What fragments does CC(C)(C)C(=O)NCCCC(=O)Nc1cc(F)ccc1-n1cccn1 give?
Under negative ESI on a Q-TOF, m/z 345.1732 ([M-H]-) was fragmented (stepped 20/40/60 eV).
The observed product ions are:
big peaks (> 30 %): 345.173 [C18H22FN4O2-]	149.052	176.063 [C9H7FN3-]
mid-size peaks (5–30 %): 168.103 [C9H14NO2-]	148.044	140.108 [C8H14NO-]	129.045
small peaks (≤ 5 %): 135.036
